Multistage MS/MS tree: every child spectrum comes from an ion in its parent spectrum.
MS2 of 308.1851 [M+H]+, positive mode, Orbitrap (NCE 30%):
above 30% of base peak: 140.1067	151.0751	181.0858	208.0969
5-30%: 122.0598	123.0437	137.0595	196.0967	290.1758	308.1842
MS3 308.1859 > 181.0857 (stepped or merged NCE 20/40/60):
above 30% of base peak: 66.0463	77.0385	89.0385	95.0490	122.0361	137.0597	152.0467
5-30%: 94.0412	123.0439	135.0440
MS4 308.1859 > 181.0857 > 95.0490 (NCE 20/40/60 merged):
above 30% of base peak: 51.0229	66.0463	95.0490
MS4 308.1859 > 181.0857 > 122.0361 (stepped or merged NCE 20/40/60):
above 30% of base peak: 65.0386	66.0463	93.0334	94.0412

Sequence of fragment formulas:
C17H26NO4+ -(C7H13NO)-> C10H13O3+ -(C4H6O2)-> C6H7O+
C17H26NO4+ -(C7H13NO)-> C10H13O3+ -(C3H7O)-> C7H6O2+
Question: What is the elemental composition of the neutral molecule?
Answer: C17H25NO4
Question: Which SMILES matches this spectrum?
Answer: C(O)c1ccc(OCC(=O)NC2CCCCC2)c(OCC)c1
